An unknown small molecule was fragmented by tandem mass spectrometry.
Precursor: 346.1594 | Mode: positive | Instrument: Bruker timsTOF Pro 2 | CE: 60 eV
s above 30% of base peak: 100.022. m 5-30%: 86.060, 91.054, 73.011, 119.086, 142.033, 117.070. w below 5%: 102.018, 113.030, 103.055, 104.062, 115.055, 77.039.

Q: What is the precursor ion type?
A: [M+H]+
Q: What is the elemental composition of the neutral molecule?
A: C18H23N3O2S
Q: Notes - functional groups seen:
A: urea, benzene ring, morpholine, thiazole
Q: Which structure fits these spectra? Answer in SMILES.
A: CCc1ccccc1CNC(=O)N1CCOCC1c1nc(C)cs1
Q: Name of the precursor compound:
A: N-[(2-ethylphenyl)methyl]-3-(4-methyl-1,3-thiazol-2-yl)morpholine-4-carboxamide
